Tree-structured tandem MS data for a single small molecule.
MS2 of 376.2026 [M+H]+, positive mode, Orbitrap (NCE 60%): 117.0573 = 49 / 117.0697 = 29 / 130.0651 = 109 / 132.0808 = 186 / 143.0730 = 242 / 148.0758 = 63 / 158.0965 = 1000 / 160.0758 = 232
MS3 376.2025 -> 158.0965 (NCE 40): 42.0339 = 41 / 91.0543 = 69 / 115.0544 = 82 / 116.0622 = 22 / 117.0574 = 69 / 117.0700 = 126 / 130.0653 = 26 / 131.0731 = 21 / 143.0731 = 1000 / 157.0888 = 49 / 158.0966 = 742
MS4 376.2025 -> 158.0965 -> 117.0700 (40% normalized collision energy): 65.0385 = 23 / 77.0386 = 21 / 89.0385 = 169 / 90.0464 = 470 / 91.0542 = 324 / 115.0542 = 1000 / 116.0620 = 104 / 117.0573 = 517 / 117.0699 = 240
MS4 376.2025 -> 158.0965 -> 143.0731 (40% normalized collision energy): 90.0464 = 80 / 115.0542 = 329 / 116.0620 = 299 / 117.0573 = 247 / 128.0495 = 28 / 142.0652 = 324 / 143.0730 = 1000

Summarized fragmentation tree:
C23H26N3O2+ -(C12H14N2O2)-> C11H12N+ -(C2H3N)-> C9H9+
C23H26N3O2+ -(C12H14N2O2)-> C11H12N+ -(CH3)-> C10H9N+
Which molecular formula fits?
C23H25N3O2
Annotated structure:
COc1cccc2ccn(CCC(=O)NCCc3cn(C)c4ccccc34)c12
